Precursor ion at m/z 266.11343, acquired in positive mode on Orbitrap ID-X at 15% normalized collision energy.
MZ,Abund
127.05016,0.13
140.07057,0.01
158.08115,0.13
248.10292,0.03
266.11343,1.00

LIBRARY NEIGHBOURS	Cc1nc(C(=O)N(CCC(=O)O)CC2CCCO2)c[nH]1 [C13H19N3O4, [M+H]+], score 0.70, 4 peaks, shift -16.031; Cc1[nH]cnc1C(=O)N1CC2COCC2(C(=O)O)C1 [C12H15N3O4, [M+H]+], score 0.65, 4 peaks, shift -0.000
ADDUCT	[M+H]+
FORMULA	C12H15N3O4
SMILES	[nH]1cc(C(=O)N2CC3COCC3(C(=O)O)C2)nc1C
